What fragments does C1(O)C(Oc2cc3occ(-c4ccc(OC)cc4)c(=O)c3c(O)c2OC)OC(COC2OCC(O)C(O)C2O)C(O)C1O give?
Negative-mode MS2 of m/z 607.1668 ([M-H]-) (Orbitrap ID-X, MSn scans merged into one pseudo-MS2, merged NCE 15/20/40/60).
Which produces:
'141.0346': 12
'143.0502': 9
'155.0502': 9
'183.0450': 10
'199.0399': 16
'211.0399': 14
'227.0349': 30
'239.0348': 11
'255.0297': 20
'283.0246': 57
'298.0481': 100
'313.0716': 78
